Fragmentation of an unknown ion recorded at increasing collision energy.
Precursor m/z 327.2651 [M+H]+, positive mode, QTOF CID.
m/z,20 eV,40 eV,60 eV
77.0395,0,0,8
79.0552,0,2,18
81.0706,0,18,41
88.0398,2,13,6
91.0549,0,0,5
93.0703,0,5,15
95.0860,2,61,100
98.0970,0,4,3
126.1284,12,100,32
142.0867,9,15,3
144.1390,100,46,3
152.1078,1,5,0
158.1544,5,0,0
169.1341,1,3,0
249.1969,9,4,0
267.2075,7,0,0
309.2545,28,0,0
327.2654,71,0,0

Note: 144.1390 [C8H18NO+] is the top peak at low CE, replaced by 95.0860 [C7H11+] once the energy is high.
FRAGMENTS	309.2545 C18H33N2O2+; 144.1390 C8H18NO+; 142.0867 C7H12NO2+; 126.1284 C8H16N+; 95.0860 C7H11+; 93.0703 C7H9+; 81.0706 C6H9+; 79.0552 C6H7+
FORMULA	C18H34N2O3
SMILES	CC(C)OC1CCC(NC(=O)N(C)CC2CCCCC2O)CC1
